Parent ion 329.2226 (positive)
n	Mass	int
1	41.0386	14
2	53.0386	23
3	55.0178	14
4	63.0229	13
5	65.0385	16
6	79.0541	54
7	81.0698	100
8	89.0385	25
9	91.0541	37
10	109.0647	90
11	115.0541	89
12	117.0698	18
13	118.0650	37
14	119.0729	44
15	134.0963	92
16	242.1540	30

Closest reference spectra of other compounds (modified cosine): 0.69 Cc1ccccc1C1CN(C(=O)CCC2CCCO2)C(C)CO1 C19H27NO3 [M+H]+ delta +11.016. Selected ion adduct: [M+H]+. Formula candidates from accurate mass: C20H28N2O2 (+0.7 ppm), C17H32ClF3 (+2.6 ppm), C17H29FN2O3 (-2.7 ppm), C15H28F4N2O (+4.7 ppm); 13 CHNOPSFCl formulas within 5 ppm. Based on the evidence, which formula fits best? C20H28N2O2. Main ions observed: 134.0963 C9H12N+, 109.0647 C7H9O+, 81.0698 C6H9+. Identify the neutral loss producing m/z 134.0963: C11H17NO2. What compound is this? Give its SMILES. c1ccc(C(CNC(=O)C2C3CCCC32)N2CCOCC2)cc1C. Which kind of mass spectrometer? Orbitrap ID-X, MSn scans merged into one pseudo-MS2. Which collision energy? NCE 20/30/40/60 merged.
